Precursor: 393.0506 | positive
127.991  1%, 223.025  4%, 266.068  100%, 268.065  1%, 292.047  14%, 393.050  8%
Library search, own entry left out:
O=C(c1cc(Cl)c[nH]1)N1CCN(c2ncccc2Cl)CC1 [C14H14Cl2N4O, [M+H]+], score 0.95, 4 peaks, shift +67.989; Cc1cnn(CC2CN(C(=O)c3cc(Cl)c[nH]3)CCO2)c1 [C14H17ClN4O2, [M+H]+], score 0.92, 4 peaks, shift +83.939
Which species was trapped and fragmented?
[M+H]+
Which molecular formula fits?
C15H13Cl2F3N4O
Label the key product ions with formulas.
266.068 C10H12ClF3N3+; 223.025 C8H7ClF3N2+
Which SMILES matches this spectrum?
O=C(c1cc(Cl)c[nH]1)N1CCN(c2ncc(C(F)(F)F)cc2Cl)CC1
MS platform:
Bruker timsTOF Pro 2
Which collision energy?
20 eV
Collision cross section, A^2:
181.2
